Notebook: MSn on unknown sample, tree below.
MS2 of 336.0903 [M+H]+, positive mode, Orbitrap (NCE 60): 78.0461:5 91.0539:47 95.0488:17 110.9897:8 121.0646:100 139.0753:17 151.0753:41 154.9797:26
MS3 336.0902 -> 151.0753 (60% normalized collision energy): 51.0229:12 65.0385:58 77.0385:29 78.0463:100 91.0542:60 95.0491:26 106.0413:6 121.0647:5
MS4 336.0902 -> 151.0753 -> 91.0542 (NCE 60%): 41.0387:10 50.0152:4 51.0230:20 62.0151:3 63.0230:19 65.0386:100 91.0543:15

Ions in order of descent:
C16H18NO5S+ -(C7H7NO3S)-> C9H11O2+ -(C2H4O2)-> C7H7+
formula: C16H17NO5S
smiles: O=C(c1ccc(C(=O)O)s1)N(C)Cc1ccc(OC)cc1OC
name: 5-{[(2,4-dimethoxyphenyl)methyl](methyl)carbamoyl}thiophene-2-carboxylic acid
